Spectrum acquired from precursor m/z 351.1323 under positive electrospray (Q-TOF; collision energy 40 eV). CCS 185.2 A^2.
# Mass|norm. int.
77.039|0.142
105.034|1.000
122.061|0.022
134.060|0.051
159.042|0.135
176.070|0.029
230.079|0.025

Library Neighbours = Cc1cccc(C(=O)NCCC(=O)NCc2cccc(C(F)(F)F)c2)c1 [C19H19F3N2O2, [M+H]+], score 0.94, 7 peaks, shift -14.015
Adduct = [M+H]+
Candidate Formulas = C13H20F6N2S (-0.3 ppm), C10H24F2N4O3S2 (-2.2 ppm), C18H17F3N2O2 (+2.3 ppm), C11H25F2N2O4PS (+2.7 ppm), C9H23FN4O7S (-6.1 ppm); 90 CHNOPSFCl formulas within 10 ppm
Formula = C18H17F3N2O2
Fragments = 159.042 C8H6F3+; 134.060 C8H8NO+; 105.034 C7H5O+; 77.039 C6H5+
Diagnostic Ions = 105.034 = benzoyl; 77.039 = phenyl
Smiles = O=C(CCNC(=O)c1ccccc1)NCc1cccc(C(F)(F)F)c1
